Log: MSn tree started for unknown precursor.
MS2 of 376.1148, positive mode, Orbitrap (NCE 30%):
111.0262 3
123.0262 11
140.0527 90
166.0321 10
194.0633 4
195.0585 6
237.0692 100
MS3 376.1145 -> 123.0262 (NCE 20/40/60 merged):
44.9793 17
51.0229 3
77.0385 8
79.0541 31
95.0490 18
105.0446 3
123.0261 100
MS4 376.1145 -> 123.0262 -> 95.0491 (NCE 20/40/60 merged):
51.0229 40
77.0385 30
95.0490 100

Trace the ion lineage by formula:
C18H22N3O2S2+ -(C11H15N3O2S)-> C7H7S+
Q: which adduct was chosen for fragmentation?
[M+H]+
Formula:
C18H21N3O2S2
Proposed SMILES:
O=C(CCNC(=O)N1CCc2sccc2C1)N1CCc2sccc2C1
